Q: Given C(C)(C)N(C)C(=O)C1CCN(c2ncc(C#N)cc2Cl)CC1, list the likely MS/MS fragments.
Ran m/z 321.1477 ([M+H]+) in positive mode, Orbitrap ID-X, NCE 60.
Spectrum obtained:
m_z = { 55.054, 58.029, 67.054, 74.096, 126.091, 155.001, 166.017, 192.033 };
rel = { 0.060, 0.081, 0.084, 0.081, 0.060, 0.052, 1.000, 0.228 };
